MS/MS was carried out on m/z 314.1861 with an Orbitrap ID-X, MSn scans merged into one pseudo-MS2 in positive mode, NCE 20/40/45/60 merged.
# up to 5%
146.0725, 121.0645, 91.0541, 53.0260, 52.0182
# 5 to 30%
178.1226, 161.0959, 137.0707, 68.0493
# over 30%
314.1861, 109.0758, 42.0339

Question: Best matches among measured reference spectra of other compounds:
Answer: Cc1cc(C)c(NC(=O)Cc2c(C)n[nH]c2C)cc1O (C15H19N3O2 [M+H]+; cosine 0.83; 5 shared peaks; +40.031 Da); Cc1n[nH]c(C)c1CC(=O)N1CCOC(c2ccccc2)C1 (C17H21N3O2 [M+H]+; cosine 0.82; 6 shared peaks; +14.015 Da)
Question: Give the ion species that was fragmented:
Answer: [M+H]+
Question: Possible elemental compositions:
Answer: C18H23N3O2 (-0.6 ppm), C13H24ClN7 (+2.1 ppm), C11H23N9S (-2.8 ppm); 13 CHNOPSFCl formulas within 5 ppm
Question: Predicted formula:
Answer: C18H23N3O2
Question: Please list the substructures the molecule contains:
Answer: amide, methoxy, benzene ring, pyrrolidine, pyrazole
Question: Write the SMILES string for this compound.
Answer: COc1ccc(C2CCN(C(=O)Cc3c(C)n[nH]c3C)C2)cc1
